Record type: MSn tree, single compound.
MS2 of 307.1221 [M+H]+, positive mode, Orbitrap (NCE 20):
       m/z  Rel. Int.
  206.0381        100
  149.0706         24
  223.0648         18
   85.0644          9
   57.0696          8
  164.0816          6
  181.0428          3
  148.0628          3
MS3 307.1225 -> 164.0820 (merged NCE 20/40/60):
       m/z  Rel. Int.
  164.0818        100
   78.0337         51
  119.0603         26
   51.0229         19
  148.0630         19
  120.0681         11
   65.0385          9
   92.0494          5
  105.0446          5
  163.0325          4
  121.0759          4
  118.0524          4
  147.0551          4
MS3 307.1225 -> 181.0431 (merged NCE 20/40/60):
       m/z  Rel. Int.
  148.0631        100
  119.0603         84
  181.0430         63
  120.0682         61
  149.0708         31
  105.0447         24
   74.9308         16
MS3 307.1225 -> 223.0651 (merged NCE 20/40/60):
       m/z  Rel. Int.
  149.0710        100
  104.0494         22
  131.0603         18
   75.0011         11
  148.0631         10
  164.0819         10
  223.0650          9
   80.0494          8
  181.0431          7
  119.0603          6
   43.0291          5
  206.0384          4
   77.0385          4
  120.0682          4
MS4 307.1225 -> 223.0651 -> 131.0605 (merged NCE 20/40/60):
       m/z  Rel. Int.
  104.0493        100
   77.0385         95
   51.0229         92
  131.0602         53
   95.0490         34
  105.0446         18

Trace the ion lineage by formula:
C14H19N4O2S+ -(C6H9NOS)-> C8H10N3O+
C14H19N4O2S+ -(C6H10N2O)-> C8H9N2OS+
C14H19N4O2S+ -(C5H8O)-> C9H11N4OS+ -(CH4N2OS)-> C8H7N2+
Determine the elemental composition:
C14H18N4O2S
Please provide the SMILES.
Cc1cc(C)n(NC(=S)NC(=O)CC(C)C)c(=O)c1C#N
